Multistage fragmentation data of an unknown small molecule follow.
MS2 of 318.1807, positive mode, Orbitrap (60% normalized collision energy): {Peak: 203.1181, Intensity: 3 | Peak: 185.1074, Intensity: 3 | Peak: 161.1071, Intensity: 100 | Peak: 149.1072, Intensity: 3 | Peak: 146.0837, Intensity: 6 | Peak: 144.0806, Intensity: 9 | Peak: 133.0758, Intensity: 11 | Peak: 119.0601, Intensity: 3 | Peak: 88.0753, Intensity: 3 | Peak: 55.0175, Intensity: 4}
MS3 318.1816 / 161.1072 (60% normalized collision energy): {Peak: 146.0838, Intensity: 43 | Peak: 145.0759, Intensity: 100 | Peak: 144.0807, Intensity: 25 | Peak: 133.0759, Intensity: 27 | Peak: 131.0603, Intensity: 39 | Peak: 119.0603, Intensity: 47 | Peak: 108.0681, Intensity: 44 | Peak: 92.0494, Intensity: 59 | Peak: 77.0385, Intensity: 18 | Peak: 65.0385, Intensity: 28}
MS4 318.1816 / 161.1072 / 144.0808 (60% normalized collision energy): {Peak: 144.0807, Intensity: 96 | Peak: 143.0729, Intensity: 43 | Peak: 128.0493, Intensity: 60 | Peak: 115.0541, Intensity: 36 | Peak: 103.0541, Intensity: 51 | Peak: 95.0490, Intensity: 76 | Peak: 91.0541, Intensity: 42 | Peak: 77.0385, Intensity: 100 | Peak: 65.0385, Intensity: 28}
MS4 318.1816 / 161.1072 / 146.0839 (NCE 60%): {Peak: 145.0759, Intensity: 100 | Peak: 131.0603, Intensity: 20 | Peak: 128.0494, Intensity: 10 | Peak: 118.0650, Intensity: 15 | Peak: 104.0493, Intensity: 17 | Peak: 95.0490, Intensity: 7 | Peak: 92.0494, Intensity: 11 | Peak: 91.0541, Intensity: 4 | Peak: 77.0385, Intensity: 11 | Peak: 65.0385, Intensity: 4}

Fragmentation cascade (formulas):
C17H24N3O3+, minus C7H11NO3 gives C10H13N2+, minus H3N gives C10H10N+
C17H24N3O3+, minus C7H11NO3 gives C10H13N2+, minus CH3 gives C9H10N2+
1. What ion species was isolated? [M+H]+
2. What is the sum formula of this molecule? C17H23N3O3
3. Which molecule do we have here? 3,3-dimethyl-1-[3-(4-morpholinyl)-3-oxopropyl]-3,4-dihydro-2(1H)-quinoxalinone
4. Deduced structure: N1c2ccccc2N(CCC(=O)N2CCOCC2)C(=O)C1(C)C
